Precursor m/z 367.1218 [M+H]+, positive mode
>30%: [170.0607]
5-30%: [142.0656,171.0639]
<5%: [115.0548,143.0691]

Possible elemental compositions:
C18H22O6S (+2.2 ppm), C21H19ClN2O2 (+2.8 ppm), C13H22F4O5S (+5.8 ppm), C13H26ClF2O5P (-8.0 ppm); 120 CHNOPSFCl formulas within 10 ppm
Suggest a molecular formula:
C21H19ClN2O2
Which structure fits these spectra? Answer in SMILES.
Cc1ccc2cccc(C(=O)N3CCOC(c4cccc(Cl)c4)C3)c2n1
MS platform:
Bruker timsTOF Pro 2
Which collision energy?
40 eV
Collision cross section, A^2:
178.7
